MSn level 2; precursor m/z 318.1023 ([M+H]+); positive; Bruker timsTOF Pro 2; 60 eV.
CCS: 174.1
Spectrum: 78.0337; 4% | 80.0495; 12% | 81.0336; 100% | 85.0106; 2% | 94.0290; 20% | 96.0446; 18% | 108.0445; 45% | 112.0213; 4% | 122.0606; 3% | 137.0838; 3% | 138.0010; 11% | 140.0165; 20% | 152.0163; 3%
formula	C14H15N5O2S
smiles	CCOc1ccc(CSc2nnnn2Cc2ccco2)nc1
